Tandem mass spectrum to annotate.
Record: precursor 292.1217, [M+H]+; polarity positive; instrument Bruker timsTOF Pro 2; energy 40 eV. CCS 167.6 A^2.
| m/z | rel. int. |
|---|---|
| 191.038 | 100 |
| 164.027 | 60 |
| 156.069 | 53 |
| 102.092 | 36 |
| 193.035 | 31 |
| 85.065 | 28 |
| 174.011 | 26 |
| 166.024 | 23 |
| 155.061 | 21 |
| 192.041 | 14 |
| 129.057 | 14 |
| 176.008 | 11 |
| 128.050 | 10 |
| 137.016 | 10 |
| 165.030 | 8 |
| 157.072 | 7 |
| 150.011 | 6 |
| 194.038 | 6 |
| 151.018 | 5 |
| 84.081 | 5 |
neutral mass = 291.1138
formula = C15H18ClN3O
rdbe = 8
smiles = Clc1ccc(-c2n[nH]cc2CNCC2CCCO2)cc1
name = {[3-(4-chlorophenyl)-1H-pyrazol-4-yl]methyl}[(oxolan-2-yl)methyl]amine
